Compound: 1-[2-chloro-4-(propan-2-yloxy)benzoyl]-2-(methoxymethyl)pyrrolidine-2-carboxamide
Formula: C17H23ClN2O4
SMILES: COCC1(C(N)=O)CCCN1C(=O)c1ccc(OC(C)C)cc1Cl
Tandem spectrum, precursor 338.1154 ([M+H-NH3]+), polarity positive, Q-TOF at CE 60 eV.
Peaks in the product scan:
72.985: 11
99.000: 46
126.995: 27
154.990: 100
CCS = 184.4
